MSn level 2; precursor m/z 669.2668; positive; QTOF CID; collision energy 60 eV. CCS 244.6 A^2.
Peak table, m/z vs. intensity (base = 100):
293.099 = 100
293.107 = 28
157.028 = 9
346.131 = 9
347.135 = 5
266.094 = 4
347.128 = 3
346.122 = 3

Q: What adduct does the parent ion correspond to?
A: [2M+Na]+
Q: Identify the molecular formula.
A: C17H17N5O2
Q: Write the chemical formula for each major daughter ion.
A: 157.028 C10H5O2+
Q: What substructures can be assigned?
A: amide; lactam; nitrile; benzene ring; pyrazole
Q: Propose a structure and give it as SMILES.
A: Cc1cc(NC(=O)Cc2ccc3c(c2)NC(=O)C3)n(CCC#N)n1
Q: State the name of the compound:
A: N-[1-(2-cyanoethyl)-3-methyl-1H-pyrazol-5-yl]-2-(2-oxo-2,3-dihydro-1H-indol-6-yl)acetamide
